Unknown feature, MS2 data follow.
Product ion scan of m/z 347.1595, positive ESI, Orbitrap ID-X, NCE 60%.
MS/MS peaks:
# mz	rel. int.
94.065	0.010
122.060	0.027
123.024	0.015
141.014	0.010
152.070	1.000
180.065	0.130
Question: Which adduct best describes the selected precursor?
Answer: [M+H]+
Question: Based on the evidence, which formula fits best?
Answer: C18H22N2O5
Question: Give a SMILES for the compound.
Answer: COc1ccccc1OCCNC(=O)Cn1cc(OC)c(=O)cc1C
